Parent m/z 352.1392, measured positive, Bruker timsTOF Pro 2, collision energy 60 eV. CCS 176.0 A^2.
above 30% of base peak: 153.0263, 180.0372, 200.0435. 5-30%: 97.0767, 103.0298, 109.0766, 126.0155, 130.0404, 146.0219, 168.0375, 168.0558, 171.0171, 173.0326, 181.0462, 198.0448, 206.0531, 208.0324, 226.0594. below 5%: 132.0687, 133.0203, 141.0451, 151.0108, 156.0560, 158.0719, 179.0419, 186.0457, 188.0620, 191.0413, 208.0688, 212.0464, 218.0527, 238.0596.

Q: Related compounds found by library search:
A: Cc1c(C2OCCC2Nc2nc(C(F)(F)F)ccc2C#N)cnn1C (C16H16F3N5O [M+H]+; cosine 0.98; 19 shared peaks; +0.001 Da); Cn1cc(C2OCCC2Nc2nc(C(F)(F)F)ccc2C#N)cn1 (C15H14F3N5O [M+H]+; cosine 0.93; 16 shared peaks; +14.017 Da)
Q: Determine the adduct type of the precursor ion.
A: [M+H]+
Q: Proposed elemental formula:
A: C16H16F3N5O
Q: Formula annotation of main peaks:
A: 200.0435 C8H5F3N3+; 180.0372 C8H4F2N3+; 171.0171 C7H2F3N2+; 153.0263 C7H3F2N2+; 126.0155 C6H2F2N+
Q: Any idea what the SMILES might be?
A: n1(C)cc(C2OCCC2Nc2nc(C(F)(F)F)ccc2C#N)c(C)n1
Q: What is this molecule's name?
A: 2-{[(2R,3S)-2-(1,3-dimethyl-1H-pyrazol-4-yl)oxolan-3-yl]amino}-6-(trifluoromethyl)pyridine-3-carbonitrile
